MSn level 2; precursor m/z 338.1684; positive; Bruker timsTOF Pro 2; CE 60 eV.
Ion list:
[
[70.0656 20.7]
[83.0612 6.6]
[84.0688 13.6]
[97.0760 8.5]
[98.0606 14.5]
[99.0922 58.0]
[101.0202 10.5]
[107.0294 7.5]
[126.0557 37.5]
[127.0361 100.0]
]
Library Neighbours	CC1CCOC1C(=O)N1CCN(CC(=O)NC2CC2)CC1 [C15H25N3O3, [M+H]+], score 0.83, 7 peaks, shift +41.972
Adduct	[M+H]+
Candidate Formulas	C12H19N9O3 (+0.1 ppm), C18H25FNO2P (+1.3 ppm), C8H23F3N7O2P (+2.5 ppm), C17H21F2N3O2 (+2.8 ppm), C16H23N3O5 (-7.9 ppm); 35 CHNOPSFCl formulas within 10 ppm
Formula	C17H21F2N3O2
Precursor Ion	C17H22F2N3O2+
Fragments	127.0361 C7H5F2+, 126.0557 C6H8NO2+, 99.0922 C5H11N2+
Diagnostic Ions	70.0656 = pyrrolinium (proline/pyrrolidine immonium)
Smiles	O=C1CCC(=O)N1CCN1CCN(Cc2cccc(F)c2F)CC1
